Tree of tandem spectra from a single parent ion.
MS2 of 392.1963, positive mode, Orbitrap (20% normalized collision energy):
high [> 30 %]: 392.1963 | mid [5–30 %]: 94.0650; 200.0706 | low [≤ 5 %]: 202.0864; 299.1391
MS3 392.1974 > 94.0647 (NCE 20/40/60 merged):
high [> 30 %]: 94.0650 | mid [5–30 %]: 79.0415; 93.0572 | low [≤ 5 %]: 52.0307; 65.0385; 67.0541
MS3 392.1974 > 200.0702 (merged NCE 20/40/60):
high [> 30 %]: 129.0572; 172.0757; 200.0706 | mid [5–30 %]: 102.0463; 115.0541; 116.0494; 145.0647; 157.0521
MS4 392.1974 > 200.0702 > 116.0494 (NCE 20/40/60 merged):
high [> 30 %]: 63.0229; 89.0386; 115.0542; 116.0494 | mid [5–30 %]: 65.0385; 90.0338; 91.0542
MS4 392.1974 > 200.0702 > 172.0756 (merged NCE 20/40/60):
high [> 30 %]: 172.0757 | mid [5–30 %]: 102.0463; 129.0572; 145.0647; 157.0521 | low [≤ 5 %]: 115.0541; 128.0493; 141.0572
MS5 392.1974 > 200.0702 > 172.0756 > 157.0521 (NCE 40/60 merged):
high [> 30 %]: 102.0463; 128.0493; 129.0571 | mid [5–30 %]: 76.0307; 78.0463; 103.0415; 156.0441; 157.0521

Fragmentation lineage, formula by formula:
C23H26N3O3+ -(C17H18N2O3)-> C6H8N+
C23H26N3O3+ -(C11H16N2O)-> C12H10NO2+ -(C4H4O2)-> C8H6N+
C23H26N3O3+ -(C11H16N2O)-> C12H10NO2+ -(CO)-> C11H10NO+ -(CH3)-> C10H7NO+
ADDUCT	[M+H]+
FORMULA	C23H25N3O3
SMILES	c1cc(CC2(O)CCN(C(=O)c3cc4ccc(OC)cc4nc3C)CC2)ccn1
